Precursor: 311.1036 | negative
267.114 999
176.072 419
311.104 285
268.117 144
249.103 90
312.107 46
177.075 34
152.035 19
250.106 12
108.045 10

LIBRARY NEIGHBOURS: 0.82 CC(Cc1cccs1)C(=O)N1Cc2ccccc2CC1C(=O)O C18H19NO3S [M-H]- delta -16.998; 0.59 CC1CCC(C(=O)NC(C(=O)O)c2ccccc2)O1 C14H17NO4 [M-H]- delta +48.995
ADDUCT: [M-H]-
CANDIDATE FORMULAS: C17H16N2O4 (-0.4 ppm), C10H22ClN4O3P (-3.0 ppm), C8H15F3N8S (+5.2 ppm), C13H22ClFO5 (-9.9 ppm); 55 CHNOPSFCl formulas within 10 ppm
FORMULA: C17H16N2O4
FRAGMENTS: 267.114 C16H15N2O2-, 249.103 C16H13N2O-, 176.072 C10H10NO2-
NEUTRAL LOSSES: CO2 (carbon dioxide) to 267.114
SMILES: Cc1ccc(C(=O)N2Cc3ccccc3CC2C(=O)O)c(=O)[nH]1
INSTRUMENT: Bruker timsTOF Pro 2
COLLISION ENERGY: 20 eV
CCS: 173.0
